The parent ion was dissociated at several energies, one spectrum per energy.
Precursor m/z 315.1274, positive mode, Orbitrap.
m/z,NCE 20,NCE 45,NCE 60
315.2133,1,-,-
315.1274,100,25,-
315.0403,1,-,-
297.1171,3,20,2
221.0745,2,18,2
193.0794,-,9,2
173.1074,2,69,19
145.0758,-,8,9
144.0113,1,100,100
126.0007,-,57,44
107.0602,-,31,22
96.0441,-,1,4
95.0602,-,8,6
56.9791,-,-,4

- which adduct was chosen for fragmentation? [M+H]+
- Fragment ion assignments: 297.1171 C16H17N4S+; 221.0745 C11H13N2OS+; 173.1074 C11H13N2+; 126.0007 C5H4NOS+; 107.0602 C6H7N2+
- What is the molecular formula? C16H18N4OS
- Output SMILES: Cc1nc(C(=O)N2CCC3CN(c4ccccn4)CC32)cs1
- Name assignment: 2-[1-(2-methyl-1,3-thiazole-4-carbonyl)-octahydropyrrolo[2,3-c]pyrrol-5-yl]pyridine
